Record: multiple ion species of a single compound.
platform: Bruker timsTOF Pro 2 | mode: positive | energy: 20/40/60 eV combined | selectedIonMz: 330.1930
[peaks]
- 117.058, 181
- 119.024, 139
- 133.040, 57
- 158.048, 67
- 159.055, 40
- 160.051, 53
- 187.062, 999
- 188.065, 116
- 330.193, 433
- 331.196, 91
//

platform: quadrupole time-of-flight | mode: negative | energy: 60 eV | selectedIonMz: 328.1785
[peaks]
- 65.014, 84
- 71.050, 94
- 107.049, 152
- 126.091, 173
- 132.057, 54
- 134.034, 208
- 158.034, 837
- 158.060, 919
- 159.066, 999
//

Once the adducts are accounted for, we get 329.1857 from 330.1930 as [M+H]+; 329.1858 from 328.1785 as [M-H]-.
1. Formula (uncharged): C17H23N5O2
2. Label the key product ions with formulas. from the [M+H]+ precursor, 187.062 C9H7N4O+, 160.051 C8H6N3O+, 133.040 C7H5N2O+, 119.024 C6H3N2O+
3. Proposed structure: CC1(C)CN(C(=O)Nc2ccc(-n3cccn3)nc2)CC(C)(C)O1
